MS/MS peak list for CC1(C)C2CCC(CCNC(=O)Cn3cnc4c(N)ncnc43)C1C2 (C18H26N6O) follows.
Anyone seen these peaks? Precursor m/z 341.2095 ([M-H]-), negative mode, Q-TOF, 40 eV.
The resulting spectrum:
• 148.0628 / 100 C6H6N5-
• 134.0472 / 64 C5H4N5-
• 121.0519 / 40 C5H5N4-
• 132.0439 / 35
• 119.0371 / 10 C5H3N4-
• 131.0359 / 8 C6H3N4-
• 147.0565 / 7
• 146.0471 / 5 C6H4N5-
Ion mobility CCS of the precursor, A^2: 190.8
